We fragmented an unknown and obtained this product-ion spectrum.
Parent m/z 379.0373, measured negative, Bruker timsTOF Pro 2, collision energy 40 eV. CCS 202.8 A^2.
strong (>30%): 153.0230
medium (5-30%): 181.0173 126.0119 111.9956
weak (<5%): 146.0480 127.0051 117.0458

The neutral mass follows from [M-H]- as 379.0373 + 1.0073 = 380.0446 Da.
Note: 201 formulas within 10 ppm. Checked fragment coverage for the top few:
C15H5F5N6O +0.2 ppm, 100%
C19H9FN2O6 +0.3 ppm, 100%
C16H14Cl2N4O3 +0.7 ppm, 100%
While C16H14Cl2N4O3 and C15H5F5N6O explain an equal share of the peaks, the assignment goes to C16H14Cl2N4O3 (+0.7 ppm, RDBE 11).
Peak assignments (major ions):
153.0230 C7H6ClN2-, loss of C9H7ClN2O3
117.0458 C7H5N2-, loss of C9H8Cl2N2O3
111.9956 C5H3ClN-, loss of C11H10ClN3O3
Identified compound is 5-[4-(3,5-dichloropyridin-2-yl)piperazine-1-carbonyl]pyridine-2-carboxylic acid; C16H14Cl2N4O3; O=C(O)c1ccc(C(=O)N2CCN(c3ncc(Cl)cc3Cl)CC2)cn1
